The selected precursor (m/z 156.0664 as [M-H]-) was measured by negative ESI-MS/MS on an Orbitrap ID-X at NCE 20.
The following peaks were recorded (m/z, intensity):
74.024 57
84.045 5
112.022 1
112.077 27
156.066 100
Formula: C7H11NO3
Smiles: O=C(O)CNC(=O)C1CCC1
